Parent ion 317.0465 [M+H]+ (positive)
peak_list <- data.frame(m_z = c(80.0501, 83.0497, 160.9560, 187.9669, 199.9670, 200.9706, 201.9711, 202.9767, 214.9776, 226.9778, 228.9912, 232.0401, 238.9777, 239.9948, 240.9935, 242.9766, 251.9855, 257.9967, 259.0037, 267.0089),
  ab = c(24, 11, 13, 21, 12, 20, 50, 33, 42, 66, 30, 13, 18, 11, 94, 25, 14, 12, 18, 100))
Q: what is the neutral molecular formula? C13H14Cl2N2O3. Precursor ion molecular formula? C13H15Cl2N2O3+. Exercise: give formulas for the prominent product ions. 267.0089 C12H9Cl2N2O+; 240.9935 C10H7Cl2N2O+; 226.9778 C9H5Cl2N2O+. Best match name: [(2S,4S)-1-(5,7-dichloro-1,3-benzoxazol-2-yl)-4-methoxypyrrolidin-2-yl]methanol. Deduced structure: COC1CC(CO)N(c2nc3cc(Cl)cc(Cl)c3o2)C1. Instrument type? Bruker timsTOF Pro 2. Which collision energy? 40 eV. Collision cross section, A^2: 169.6.
